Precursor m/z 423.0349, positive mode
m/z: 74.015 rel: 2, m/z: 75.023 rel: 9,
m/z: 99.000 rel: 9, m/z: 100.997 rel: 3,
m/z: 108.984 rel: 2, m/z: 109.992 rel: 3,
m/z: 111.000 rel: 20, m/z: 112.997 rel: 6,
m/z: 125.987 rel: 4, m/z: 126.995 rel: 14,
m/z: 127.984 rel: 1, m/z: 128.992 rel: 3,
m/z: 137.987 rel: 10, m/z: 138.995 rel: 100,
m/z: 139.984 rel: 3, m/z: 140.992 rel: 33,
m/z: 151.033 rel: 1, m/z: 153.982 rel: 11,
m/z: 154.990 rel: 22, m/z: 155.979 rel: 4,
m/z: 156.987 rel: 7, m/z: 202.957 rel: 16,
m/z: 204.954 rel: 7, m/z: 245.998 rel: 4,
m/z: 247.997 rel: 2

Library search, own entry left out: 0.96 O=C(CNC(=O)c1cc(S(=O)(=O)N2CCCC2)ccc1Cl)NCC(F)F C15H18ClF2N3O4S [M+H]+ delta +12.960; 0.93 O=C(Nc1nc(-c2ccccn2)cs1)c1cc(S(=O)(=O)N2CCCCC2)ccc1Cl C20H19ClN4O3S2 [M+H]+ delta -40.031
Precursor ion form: [M+H]+
Neutral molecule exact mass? 422.0274
Possible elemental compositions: C17H15ClN4O3S2 (+0.5 ppm), C16H17Cl2FN2O4S (+1.4 ppm), C16H17Cl2F5OS (-5.0 ppm), C11H20ClN2O9PS (-9.3 ppm); 331 CHNOPSFCl formulas within 10 ppm
Anyone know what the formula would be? C17H15ClN4O3S2
What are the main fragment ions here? 245.998 C9H9ClNO3S+; 202.957 C7H4ClO3S+; 138.995 C7H4ClO+; 111.000 C6H4Cl+; 75.023 C6H3+
Detected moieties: amide, sulfonamide, benzene ring, pyridine, thiazole, aryl chloride
Structure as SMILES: CN(C)S(=O)(=O)c1ccc(Cl)c(C(=O)Nc2nc(-c3ccccn3)cs2)c1
Instrument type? Bruker timsTOF Pro 2
CE: 60 eV
Collision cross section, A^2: 189.4
